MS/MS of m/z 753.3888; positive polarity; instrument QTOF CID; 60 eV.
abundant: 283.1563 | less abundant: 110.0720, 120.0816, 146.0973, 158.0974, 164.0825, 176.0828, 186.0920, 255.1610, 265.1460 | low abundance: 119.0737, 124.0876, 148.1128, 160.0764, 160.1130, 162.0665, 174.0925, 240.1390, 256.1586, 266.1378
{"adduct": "[2M+H]+", "neutral_mass": "376.1899", "precursor_ion": "C44H49N8O4+", "fragments": "283.1563 C16H19N4O+, 255.1610 C15H19N4+, 164.0825 C8H10N3O+", "formula": "C22H24N4O2", "rdbe": "13", "name": "1-(1-methyl-1H-pyrazol-4-yl)-3-{[2-methyl-3-(phenoxymethyl)phenyl]amino}pyrrolidin-2-one", "smiles": "C1CN(c2cnn(C)c2)C(=O)C1Nc1cccc(COc2ccccc2)c1C"}
